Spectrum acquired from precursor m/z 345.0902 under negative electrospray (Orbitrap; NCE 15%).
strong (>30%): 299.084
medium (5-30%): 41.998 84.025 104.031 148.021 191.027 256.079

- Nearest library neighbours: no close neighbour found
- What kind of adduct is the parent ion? [M+HCOO]-
- Which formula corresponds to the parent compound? C13H14F2N2O4
- List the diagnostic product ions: 41.998 = cyanate
- Structure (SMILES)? NC(=O)C(F)(F)C1(O)CN(C(=O)OCc2ccccc2)C1
